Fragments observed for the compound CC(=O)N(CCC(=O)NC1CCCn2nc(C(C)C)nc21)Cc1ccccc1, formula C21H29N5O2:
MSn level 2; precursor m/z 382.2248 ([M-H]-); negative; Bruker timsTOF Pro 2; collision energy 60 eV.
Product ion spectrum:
        Mass    intensity
     77.0399        0.083
    104.0490        0.021
    110.0728        1.000
    132.0415        0.025
    132.0449        0.046
    137.0828        0.053
    137.0866        0.032
    146.0747        0.036
    147.0798        0.077
    148.0773        0.342
    151.0997        0.071
    160.0745        0.020
    162.1029        0.265
    163.1000        0.039
Ion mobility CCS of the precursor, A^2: 201.0
